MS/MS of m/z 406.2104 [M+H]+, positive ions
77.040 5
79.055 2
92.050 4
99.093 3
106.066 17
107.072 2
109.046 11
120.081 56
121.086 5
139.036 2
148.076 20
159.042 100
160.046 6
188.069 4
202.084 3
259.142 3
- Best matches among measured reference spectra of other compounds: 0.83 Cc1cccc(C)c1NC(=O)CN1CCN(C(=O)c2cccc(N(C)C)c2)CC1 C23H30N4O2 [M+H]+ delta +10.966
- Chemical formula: C22H26F3N3O
- Product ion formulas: 202.084 C10H11F3N+; 188.069 C9H9F3N+; 159.042 C8H6F3+; 148.076 C9H10NO+; 106.066 C7H8N+; 99.093 C5H11N2+
- Which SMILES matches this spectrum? Cc1cncc(CCC(=O)N2CCCN(Cc3ccc(C(F)(F)F)cc3)CC2)c1
- Instrument: Bruker timsTOF Pro 2
- Energy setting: 60 eV
- CCS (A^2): 186.8
